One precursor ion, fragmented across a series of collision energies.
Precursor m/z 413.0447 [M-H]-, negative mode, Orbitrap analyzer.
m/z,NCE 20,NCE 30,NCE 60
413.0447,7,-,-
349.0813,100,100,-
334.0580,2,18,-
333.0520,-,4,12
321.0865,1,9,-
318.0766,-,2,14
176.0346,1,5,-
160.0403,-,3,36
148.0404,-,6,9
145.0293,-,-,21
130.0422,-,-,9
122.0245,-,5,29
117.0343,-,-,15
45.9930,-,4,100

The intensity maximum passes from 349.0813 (C19H13N2O5-) at low energy to 45.9930 (NO2-) at high energy.
fragments	349.0813 C19H13N2O5-; 334.0580 C18H10N2O5-; 333.0520 C18H9N2O5-; 318.0766 C19H12NO4-; 160.0403 C9H6NO2-; 145.0293 C9H5O2-; 122.0245 C6H4NO2-; 117.0343 C8H5O-
formula	C19H14N2O7S
smiles	O=C1C(=Cc2ccc([N+](=O)[O-])cc2)CS(=O)(=O)CC1=Cc1ccc([N+](=O)[O-])cc1
